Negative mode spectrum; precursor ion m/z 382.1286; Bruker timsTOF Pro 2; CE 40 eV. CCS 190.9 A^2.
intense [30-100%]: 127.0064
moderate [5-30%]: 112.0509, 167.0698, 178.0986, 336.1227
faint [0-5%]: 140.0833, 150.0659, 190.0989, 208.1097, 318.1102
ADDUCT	[M+HCOO]-
FORMULA	C15H20ClN5O2
SMILES	CCn1c(C2CC(O)C(CNc3ccc(Cl)cn3)C2)n[nH]c1=O
